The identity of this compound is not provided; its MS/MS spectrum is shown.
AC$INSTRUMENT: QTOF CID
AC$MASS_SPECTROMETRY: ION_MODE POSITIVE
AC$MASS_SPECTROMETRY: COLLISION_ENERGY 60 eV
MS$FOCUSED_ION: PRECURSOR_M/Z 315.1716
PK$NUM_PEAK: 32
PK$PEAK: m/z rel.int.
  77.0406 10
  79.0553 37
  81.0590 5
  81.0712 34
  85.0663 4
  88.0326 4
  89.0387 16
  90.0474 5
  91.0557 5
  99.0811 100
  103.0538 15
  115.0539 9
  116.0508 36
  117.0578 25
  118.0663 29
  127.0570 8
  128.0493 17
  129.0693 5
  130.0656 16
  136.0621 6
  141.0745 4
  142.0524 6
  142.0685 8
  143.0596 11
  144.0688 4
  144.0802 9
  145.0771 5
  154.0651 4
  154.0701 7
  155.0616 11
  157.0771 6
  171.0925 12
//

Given [M+H]+, one obtains M = 315.1716 - 1.0073 = 314.1643 Da.
36 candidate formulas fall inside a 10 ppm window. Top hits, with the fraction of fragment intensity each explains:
C8H23FN8O2S -1.7 ppm, 85%
C18H22N2O3 +4.1 ppm, 91%
C13H20F2N6O -7.5 ppm, 85%
C11H19FN8O2 +9.0 ppm, 86%
Note: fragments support C18H22N2O3 best. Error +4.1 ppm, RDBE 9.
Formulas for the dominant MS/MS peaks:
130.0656 C9H8N+, loss of C9H15NO3
128.0493 C9H6N+, loss of C9H17NO3
118.0663 C8H8N+, loss of C10H15NO3
117.0578 C8H7N+, loss of C10H16NO3
116.0508 C8H6N+, loss of C10H17NO3
99.0811 C6H11O+, loss of C12H12N2O2
89.0387 C7H5+, loss of C11H18N2O3
81.0712 C6H9+, loss of C12H14N2O3
79.0553 C6H7+, loss of C12H16N2O3
Fragment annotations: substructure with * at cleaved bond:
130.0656 *CC(*)c1cccc(C#N)c1
128.0493 *CC(*)c1cccc(C#N)c1
118.0663 *C(*)c1cccc(C#N)c1
117.0578 *C(*)c1cccc(C#N)c1
The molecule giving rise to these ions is CC1(C(=O)N2CCOC(c3cccc(C#N)c3)C2)CCCOC1 (C18H22N2O3).
Spatial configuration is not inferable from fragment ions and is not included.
